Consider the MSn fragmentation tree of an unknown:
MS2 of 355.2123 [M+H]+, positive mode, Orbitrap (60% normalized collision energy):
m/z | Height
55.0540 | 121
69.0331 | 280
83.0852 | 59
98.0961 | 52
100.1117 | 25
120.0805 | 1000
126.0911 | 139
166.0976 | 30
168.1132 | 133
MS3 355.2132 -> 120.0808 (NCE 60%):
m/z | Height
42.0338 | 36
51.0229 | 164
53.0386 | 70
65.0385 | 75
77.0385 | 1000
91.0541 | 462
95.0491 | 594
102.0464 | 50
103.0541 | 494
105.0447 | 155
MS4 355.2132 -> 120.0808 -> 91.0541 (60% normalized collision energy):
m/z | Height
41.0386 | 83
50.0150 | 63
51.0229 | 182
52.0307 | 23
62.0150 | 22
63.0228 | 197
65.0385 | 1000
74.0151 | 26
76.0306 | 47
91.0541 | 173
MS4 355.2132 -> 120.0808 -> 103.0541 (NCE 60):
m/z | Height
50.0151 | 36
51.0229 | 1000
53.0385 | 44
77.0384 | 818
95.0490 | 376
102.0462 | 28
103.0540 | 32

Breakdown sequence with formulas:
C20H27N4O2+ -(C12H17N3O2)-> C8H10N+ -(CH3N)-> C7H7+
C20H27N4O2+ -(C12H17N3O2)-> C8H10N+ -(H3N)-> C8H7+
formula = C20H26N4O2
smiles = O=C(NC(Cc1ccccc1)c1nnc(N2CCCCCC2)o1)C1CC1
